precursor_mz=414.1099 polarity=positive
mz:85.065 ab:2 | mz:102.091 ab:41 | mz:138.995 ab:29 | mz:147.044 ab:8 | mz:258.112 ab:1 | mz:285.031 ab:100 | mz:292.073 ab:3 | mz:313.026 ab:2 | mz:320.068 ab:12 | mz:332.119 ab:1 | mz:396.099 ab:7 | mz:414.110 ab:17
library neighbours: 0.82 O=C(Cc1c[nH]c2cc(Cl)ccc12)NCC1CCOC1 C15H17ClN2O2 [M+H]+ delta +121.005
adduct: [M+H]+
formula: C22H20ClNO5
fragments: 320.068 C16H15ClNO4+; 285.031 C16H10ClO3+; 102.091 C5H12NO+
groups: lactam, ketone, phenol, benzene ring, aryl chloride
smiles: O=C1C(=O)N(CC2CCCO2)C(c2ccc(O)cc2)C1=C(O)c1ccc(Cl)cc1
instrument: Orbitrap ID-X
collision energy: NCE 20%
